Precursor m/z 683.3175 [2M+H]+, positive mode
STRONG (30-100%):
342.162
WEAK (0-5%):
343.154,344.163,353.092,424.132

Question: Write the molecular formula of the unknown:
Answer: C19H20FN3O2
Question: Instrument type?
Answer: Bruker timsTOF Pro 2
Question: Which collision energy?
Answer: 20 eV
Question: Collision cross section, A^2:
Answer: 250.9
